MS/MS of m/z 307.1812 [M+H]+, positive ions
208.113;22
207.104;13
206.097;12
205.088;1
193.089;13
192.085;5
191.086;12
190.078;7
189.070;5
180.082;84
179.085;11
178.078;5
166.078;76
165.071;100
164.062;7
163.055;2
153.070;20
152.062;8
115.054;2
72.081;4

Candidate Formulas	C12H24ClFN6 (+1.4 ppm), C20H22N2O (+2.3 ppm), C19H27ClO (-3.7 ppm); 18 CHNOPSFCl formulas within 10 ppm
Formula	C20H22N2O
Fragments	208.113 C15H14N+; 207.104 C15H13N+; 206.097 C15H12N+; 193.089 C14H11N+; 180.082 C13H10N+; 166.078 C13H10+; 165.071 C13H9+; 153.070 C12H9+
Groups	amide; aniline nitrogen; benzene ring; pyrrolidine
Smiles	CC(Nc1ccc2c(c1)Cc1ccccc1-2)C(=O)N1CCCC1
Name	2-[(9H-fluoren-2-yl)amino]-1-(pyrrolidin-1-yl)propan-1-one
Instrument	Bruker timsTOF Pro 2
Collision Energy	60 eV
Ccs	180.1
